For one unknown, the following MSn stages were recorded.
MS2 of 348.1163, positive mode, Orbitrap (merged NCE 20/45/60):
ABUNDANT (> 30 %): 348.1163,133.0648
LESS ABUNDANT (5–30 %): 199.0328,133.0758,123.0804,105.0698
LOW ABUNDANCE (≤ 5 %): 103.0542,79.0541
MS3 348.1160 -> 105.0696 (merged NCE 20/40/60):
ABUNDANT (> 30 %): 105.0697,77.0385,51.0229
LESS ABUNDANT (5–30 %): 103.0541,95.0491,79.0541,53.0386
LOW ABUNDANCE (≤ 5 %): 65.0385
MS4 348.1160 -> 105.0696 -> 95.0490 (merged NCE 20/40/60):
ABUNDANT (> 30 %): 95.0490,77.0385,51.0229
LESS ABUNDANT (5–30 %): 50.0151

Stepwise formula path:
C20H18N3OS+ -(C12H9N3OS)-> C8H9+
Adduct:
[M+H]+
Candidate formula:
C20H17N3OS
Resolved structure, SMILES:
Cc1ccc(C(=O)Nc2cccc(-c3cn4ccsc4n3)c2)cc1C
